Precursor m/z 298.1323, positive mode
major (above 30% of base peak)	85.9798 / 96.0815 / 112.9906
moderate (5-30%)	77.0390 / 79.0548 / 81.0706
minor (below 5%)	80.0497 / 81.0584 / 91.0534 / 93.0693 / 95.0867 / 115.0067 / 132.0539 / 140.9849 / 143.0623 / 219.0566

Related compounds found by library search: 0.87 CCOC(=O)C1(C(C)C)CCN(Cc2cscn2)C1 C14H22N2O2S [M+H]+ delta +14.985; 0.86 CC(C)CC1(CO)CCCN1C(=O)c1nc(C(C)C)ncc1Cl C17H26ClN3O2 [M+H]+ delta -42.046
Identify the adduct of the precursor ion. [M+H]+
What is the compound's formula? C14H20ClN3O2
What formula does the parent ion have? C14H21ClN3O2+
Compound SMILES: CC(C)CC1(CO)CCCN1C(=O)c1ncncc1Cl
MS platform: Bruker timsTOF Pro 2
Collision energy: 60 eV
CCS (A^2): 164.2
